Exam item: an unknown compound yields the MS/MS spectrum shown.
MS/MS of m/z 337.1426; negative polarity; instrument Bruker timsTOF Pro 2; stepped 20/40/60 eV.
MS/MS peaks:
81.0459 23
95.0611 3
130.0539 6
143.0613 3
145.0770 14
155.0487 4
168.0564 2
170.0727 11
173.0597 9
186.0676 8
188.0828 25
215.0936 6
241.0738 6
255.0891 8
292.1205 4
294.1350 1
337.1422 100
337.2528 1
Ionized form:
[M-H]-
Monoisotopic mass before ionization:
338.1491
What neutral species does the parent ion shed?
CH3NO (formamide (or NH3 + CO)) to 292.1205
Top-ranked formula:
C17H18N6O2
What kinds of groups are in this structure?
amide; benzene ring; pyrazole
Candidate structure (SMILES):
CCn1cc(C(=O)Nc2cc(C(N)=O)ccc2-n2cc(C)cn2)cn1
